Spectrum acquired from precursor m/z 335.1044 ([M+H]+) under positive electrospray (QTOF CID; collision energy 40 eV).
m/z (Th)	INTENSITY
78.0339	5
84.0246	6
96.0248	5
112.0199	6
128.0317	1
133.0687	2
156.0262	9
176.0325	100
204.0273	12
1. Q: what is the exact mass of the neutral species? 334.0963
2. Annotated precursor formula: C14H18F3N2O2S+
3. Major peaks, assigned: 176.0325 C7H5F3NO+, 78.0339 C5H4N+
4. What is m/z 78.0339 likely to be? C5H4N+
5. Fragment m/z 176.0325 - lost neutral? C7H13NOS
6. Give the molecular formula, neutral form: C14H17F3N2O2S
7. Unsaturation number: 6
8. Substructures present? amide; thioether; pyridine; pyrrolidine; trifluoromethyl
9. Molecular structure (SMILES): CSCC1CCN(C(=O)c2ncccc2OCC(F)(F)F)C1
10. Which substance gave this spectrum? 2-{3-[(methylsulfanyl)methyl]pyrrolidine-1-carbonyl}-3-(2,2,2-trifluoroethoxy)pyridine
